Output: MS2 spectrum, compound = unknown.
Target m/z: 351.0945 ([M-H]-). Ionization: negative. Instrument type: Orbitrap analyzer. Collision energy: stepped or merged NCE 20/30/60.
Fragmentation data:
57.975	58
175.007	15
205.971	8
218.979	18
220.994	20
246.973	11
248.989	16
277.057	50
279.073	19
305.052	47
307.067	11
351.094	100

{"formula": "C15H20N4O2S2", "smiles": "c12nc(SC)nc3c1c(c(C(=O)OCC)s2)NCN3CCCC"}
